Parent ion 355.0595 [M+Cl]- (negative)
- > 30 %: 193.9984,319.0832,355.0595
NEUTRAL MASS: 320.0903
CANDIDATE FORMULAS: C7H18F2N6O2S2 (+0.1 ppm), C14H16ClF3N2O (-0.7 ppm), C8H22FN4O2PS2 (-1.5 ppm), C17H12N4O3 (-2.6 ppm), C10H12N10OS (-4.8 ppm); 37 CHNOPSFCl formulas within 5 ppm
FORMULA: C14H16ClF3N2O
FRAGMENTS: 319.0832 C14H15ClF3N2O-, 193.9984 C7H4ClF3N-
GROUPS: urea, benzene ring, trifluoromethyl, aryl chloride
SMILES: O=C(Nc1ccc(Cl)c(C(F)(F)F)c1)NC1CCCCC1
INSTRUMENT: Orbitrap ID-X
COLLISION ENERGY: merged NCE 20/30/60
